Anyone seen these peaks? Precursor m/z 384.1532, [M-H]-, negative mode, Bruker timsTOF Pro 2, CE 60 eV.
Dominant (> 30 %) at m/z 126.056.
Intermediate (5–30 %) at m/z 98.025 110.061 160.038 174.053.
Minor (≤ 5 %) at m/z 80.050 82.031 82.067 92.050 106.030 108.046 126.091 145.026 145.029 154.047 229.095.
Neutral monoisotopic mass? 385.1613
Deduce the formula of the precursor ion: C18H21F3N3O3-
Formula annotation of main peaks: 174.053 C8H7F3N-, 160.038 C7H5F3N-, 126.056 C6H8NO2-, 110.061 C6H8NO-, 80.050 C5H6N-
The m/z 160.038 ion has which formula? C7H5F3N-
The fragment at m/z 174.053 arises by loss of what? C10H14N2O3
Molecular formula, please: C18H22F3N3O3
Sum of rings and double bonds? 8
Substructures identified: carboxylic acid, amide, tertiary amine, aniline nitrogen, benzene ring, piperazine, pyrrolidine
Inferred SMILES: O=C(O)C1CCCN1CC(=O)N1CCN(c2cccc(C(F)(F)F)c2)CC1
